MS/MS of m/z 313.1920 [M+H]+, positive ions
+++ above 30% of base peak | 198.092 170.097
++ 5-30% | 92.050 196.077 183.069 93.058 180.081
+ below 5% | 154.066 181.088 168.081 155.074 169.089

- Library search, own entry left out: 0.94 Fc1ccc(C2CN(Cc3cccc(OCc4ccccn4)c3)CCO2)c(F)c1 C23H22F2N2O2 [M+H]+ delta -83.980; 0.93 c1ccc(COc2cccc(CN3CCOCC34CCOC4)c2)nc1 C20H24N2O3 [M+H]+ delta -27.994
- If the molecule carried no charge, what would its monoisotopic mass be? 312.1838
- So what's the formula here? C19H24N2O2
- Can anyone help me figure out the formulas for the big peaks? 198.092 C13H12NO+; 196.077 C13H10NO+; 183.069 C12H9NO+; 180.081 C13H10N+; 170.097 C12H12N+; 154.066 C11H8N+; 93.058 C6H7N+; 92.050 C6H6N+
- SMILES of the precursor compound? C1C(NCc2cccc(OCc3ccccn3)c2)COC1(C)C
- Name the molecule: 5,5-dimethyl-N-({3-[(pyridin-2-yl)methoxy]phenyl}methyl)oxolan-3-amine
- MS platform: Bruker timsTOF Pro 2
- Energy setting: 40 eV
- Collision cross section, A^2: 169.7
